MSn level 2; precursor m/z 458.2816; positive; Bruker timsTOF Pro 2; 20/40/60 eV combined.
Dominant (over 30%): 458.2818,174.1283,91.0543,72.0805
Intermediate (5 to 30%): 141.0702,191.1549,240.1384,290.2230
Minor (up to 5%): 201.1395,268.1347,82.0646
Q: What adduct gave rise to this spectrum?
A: [M+H]+
Q: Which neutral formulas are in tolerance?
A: C22H40F4NO2P (+2.3 ppm), C29H35N3O2 (+3.1 ppm), C14H33F6N9O (+6.8 ppm), C18H37F2N5O6 (+6.9 ppm), C24H44NO3PS (-7.9 ppm); 87 CHNOPSFCl formulas within 10 ppm
Q: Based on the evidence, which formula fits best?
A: C29H35N3O2
Q: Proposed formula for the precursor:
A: C29H36N3O2+
Q: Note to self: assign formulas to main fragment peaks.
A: 191.1549 C12H19N2+, 174.1283 C12H16N+, 141.0702 C11H9+, 91.0543 C7H7+, 72.0805 C4H10N+
Q: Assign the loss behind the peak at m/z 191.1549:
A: C17H17NO2
Q: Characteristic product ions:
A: 91.0543 = benzyl/tropylium, 72.0805 = valine immonium
Q: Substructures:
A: amide, tertiary amine, benzene ring, piperidine
Q: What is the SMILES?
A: C(c1ccccc1)N1CCC(NC(=O)C(NC(=O)Cc2cccc3ccccc23)C(C)C)CC1
